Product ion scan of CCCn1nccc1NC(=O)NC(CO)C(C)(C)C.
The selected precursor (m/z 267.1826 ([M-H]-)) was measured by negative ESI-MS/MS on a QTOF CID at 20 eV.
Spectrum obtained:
Large, > 30 %: 142.087 | Medium, 5–30 %: 124.088; 82.042
CCS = 168.7
